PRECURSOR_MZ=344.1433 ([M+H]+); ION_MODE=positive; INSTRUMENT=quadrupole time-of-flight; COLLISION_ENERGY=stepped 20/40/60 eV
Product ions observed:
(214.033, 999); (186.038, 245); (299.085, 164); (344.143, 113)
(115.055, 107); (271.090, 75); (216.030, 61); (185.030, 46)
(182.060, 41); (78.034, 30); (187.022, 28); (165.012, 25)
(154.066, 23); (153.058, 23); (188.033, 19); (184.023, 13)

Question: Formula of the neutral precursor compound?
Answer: C18H21N3O2S
Question: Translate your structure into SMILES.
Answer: CCNC(=O)CN(CC)C(=O)c1cccnc1Sc1ccccc1
Question: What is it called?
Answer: N-ethyl-2-{N-ethyl-1-[2-(phenylsulfanyl)pyridin-3-yl]formamido}acetamide
